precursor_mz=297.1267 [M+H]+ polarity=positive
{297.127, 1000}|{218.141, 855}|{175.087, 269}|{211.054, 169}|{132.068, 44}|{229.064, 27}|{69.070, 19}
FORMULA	C14H20N2O3S
FRAGMENTS	218.141 C13H18N2O+; 211.054 C9H11N2O2S+; 175.087 C10H11N2O+; 132.068 C8H8N2+
RDBE	6
SMILES	Cc1cccc(C2=NC(C(C)C)CO2)c1NS(C)(=O)=O
INSTRUMENT	Orbitrap ID-X
COLLISION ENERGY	NCE 20%
